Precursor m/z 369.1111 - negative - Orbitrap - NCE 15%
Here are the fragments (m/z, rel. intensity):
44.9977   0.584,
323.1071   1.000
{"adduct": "[M+HCOO]-", "formula": "C15H20N2O4S", "fragments": "323.1071 C15H19N2O4S-", "neutral_losses": "CH2O2 (formic acid from the adduct) to 323.1071", "rdbe": "7", "smiles": "C(=O)(NC1CC1)c1cc(S(=O)(=O)N2CCOCC2)ccc1C"}
